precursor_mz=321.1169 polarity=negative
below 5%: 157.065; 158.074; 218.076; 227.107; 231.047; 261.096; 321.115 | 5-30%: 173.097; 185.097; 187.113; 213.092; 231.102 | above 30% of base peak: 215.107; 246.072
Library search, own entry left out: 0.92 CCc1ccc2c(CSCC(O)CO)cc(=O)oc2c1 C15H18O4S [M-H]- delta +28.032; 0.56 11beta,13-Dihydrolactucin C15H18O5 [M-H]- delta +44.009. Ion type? [M-H]-. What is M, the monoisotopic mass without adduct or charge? 322.1239. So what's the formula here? C17H22O4S. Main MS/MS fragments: 246.072 C14H14O2S-; 215.107 C14H15O2-; 213.092 C14H13O2-; 187.113 C13H15O-; 185.097 C13H13O-. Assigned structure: Cc1cc2oc(=O)cc(CSCC(O)CO)c2cc1C(C)C. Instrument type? Bruker timsTOF Pro 2. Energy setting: 20/40/60 eV combined. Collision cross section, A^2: 182.5.
